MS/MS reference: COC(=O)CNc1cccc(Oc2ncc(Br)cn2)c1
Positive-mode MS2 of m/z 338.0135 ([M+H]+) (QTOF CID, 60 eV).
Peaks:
77.039 | 100; 78.034 | 43; 104.050 | 66; 106.066 | 18; 115.042 | 27; 116.050 | 19; 117.057 | 23; 128.050 | 19; 129.058 | 31; 142.053 | 60; 143.061 | 41; 144.068 | 43; 155.061 | 24; 156.068 | 30; 157.077 | 59; 170.072 | 32; 171.056 | 21; 174.951 | 36; 207.976 | 18; 234.987 | 35
CCS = 164.2
